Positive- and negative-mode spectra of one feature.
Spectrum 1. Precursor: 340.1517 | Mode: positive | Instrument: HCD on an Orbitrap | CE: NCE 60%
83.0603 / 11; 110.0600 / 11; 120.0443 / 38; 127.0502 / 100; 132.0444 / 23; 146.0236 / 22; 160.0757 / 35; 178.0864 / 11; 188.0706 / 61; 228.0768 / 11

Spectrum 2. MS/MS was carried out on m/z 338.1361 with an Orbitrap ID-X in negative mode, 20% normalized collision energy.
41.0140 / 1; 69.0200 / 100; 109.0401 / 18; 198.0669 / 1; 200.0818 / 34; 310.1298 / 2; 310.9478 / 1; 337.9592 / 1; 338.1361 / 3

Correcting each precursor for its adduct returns 339.1444 from 340.1517 as [M+H]+, 339.1434 from 338.1361 as [M-H]-.
Q: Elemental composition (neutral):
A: C16H17N7O2
Q: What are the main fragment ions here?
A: from the [M-H]- precursor, 109.0401 C5H5N2O-, 69.0200 CHN4-
Q: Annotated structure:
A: C(=O)(CCCn1cnnn1)Nc1cccc(C(=O)c2nccn2C)c1
